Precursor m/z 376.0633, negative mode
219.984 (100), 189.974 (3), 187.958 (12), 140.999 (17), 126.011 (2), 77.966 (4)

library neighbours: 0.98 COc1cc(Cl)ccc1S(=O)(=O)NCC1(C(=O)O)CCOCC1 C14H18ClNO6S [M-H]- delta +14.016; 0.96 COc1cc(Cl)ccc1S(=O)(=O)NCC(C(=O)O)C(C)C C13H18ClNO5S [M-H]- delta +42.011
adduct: [M-H]-
formula: C15H20ClNO6S
rdbe: 6
smiles: N(CC(C(=O)O)C1CCOCC1)S(=O)(=O)c1ccc(Cl)cc1OC
instrument: Bruker timsTOF Pro 2
collision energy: 40 eV
ccs: 183.0
